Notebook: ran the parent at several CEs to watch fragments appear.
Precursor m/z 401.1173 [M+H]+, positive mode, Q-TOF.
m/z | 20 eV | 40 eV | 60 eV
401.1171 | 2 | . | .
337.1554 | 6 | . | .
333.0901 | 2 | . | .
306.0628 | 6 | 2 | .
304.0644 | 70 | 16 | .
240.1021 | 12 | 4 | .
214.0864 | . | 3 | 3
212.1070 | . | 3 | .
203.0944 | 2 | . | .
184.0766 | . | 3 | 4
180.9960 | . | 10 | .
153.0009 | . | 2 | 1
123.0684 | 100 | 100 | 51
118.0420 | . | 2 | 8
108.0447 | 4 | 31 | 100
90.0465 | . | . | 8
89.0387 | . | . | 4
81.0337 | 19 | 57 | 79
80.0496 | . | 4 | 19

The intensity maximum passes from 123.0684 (C7H9NO+) at low energy to 108.0447 (C6H6NO+) at high energy.
Suggest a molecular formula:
C20H20N2O5S
Which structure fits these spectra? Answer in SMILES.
COc1ccccc1NS(=O)(=O)c1cc(C(=O)NCc2ccco2)ccc1C
